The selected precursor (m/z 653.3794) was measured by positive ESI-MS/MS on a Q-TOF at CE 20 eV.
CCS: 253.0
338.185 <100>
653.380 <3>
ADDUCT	[2M+Na]+
FORMULA	C18H25N3O2
FRAGMENTS	338.185 C18H25N3NaO2+
